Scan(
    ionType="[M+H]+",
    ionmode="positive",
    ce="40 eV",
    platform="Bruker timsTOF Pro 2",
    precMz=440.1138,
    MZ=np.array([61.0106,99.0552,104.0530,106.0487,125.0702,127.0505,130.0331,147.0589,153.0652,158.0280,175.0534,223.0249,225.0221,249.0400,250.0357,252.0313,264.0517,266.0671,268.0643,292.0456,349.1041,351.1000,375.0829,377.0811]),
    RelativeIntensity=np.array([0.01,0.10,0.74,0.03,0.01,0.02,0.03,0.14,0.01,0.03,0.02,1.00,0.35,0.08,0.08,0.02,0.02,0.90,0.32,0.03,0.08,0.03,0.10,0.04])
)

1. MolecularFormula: C16H21ClF3N5O2S
2. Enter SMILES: CSCCC(NC(N)=O)C(=O)N1CCN(c2ncc(C(F)(F)F)cc2Cl)CC1
